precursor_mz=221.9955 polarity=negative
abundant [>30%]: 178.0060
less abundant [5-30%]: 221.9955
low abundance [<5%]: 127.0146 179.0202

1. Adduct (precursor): [M-H]-
2. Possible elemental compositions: C5H7Cl2N5O (+0.1 ppm), C6H4F3N3OS (+0.3 ppm), C8H2FN3O4 (-0.7 ppm), C9H6NO4P (-3.0 ppm), C10H6ClNO3 (-3.8 ppm); 6 CHNOPSFCl formulas within 5 ppm
3. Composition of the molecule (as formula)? C10H6ClNO3
4. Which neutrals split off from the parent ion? CO2 (carbon dioxide) to 178.0060
5. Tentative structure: O=C(O)c1cc(=O)c2ccc(Cl)cc2[nH]1
6. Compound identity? 7-Chlorokynurenic acid
7. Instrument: Orbitrap ID-X
8. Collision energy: NCE 20
